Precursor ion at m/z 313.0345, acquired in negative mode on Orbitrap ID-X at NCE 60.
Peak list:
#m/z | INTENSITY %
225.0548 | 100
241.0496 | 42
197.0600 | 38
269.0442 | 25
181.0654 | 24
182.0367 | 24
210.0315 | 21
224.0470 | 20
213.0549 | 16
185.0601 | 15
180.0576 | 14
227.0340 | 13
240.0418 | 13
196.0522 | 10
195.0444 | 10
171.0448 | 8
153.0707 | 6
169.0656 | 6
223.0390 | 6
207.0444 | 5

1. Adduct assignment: [M-H]-
2. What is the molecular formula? C16H10O7
3. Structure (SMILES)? Cc1cc2c(c(O)c1C(=O)O)C(=O)c1c(O)cc(O)cc1C2=O
4. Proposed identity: Endocrocin
